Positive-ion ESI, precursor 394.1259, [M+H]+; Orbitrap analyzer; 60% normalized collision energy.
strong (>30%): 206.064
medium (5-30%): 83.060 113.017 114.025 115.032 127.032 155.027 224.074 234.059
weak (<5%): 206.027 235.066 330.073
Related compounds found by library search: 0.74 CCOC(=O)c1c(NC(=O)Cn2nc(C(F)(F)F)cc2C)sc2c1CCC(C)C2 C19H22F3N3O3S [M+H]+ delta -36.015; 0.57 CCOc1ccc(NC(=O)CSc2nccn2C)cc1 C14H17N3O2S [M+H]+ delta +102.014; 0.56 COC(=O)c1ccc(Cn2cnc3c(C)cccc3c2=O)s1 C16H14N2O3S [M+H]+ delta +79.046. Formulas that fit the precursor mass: C18H23N3O3S2 (+1.4 ppm), C21H19F4NS (+3.0 ppm), C11H17F6N7S (+4.0 ppm); 68 CHNOPSFCl formulas within 5 ppm. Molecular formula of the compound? C18H23N3O3S2. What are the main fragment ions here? 224.074 C11H14NO2S+; 206.064 C11H12NOS+; 155.027 C6H7N2OS+; 127.032 C5H7N2S+; 83.060 C4H7N2+. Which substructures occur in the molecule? ester, amide, thioether, thiophene, imidazole. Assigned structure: CCOC(=O)c1c(NC(=O)CSc2nccn2C)sc2c1CCCCC2.
